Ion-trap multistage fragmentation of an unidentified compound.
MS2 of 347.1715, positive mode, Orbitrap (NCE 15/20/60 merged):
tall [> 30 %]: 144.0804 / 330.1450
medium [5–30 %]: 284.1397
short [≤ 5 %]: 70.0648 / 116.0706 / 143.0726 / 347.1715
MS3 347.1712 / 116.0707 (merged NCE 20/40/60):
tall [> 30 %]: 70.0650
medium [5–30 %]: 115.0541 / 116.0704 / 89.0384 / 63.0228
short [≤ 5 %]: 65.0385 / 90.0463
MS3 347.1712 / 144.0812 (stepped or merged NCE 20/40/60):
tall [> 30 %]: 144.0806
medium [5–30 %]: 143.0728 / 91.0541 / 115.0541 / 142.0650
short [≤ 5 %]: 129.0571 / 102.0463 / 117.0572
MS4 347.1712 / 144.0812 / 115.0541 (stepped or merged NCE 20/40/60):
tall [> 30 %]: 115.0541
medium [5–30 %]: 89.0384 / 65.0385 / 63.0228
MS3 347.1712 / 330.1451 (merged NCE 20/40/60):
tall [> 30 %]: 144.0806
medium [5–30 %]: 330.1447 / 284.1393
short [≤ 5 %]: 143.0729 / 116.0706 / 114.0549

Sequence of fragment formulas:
C17H23N4O4+, minus C12H13N3O2 gives C5H10NO2+
C17H23N4O4+, minus C7H13N3O4 gives C10H10N+, minus CH3N gives C9H7+
C17H23N4O4+, minus H3N gives C17H20N3O4+
The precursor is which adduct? [M+H]+. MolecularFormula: C17H22N4O4. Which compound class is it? Carboxylic acids and derivatives / Amino acids, peptides, and analogues. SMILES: N(C(=O)Cn1ccc2c(C)cccc21)C(CCCNC(N)=O)C(=O)O.
